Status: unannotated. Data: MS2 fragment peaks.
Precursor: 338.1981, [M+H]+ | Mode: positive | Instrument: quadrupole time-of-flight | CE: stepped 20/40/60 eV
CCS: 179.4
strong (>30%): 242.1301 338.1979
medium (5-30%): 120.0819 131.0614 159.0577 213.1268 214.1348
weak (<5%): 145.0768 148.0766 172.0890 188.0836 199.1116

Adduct [M+H]+ -> M = 338.1981 - 1.0073 = 337.1908 Da
Only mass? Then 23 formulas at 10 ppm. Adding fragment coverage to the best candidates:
C19H23N5O +1.7 ppm, 100%
C11H27N7O3S +3.6 ppm, 66%
C14H23F4N5 +5.5 ppm, 63%
C13H28ClN5O3 +8.2 ppm, 59%
C12H28N5O4P +8.7 ppm, 77%
Given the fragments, C19H23N5O is the most plausible formula (+1.7 ppm; RDBE 11).
Fragment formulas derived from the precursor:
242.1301 C14H16N3O+, loss of C5H8N2
214.1348 C13H16N3+, loss of C6H8N2O
159.0577 C9H7N2O+, loss of C10H17N3
131.0614 C8H7N2+, loss of C11H17N3O
120.0819 C8H10N+, loss of C11H14N4O
Likely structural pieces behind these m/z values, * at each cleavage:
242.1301 *CC1CCCN1Cc1cc(=O)n2ccccc2n1
159.0577 *Cc1cc(=O)n2ccccc2n1
The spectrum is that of 2-({2-[(3,5-dimethyl-1H-pyrazol-1-yl)methyl]pyrrolidin-1-yl}methyl)-4H-pyrido[1,2-a]pyrimidin-4-one, C19H23N5O, SMILES C1CC(Cn2nc(C)cc2C)N(Cc2cc(=O)n3ccccc3n2)C1.
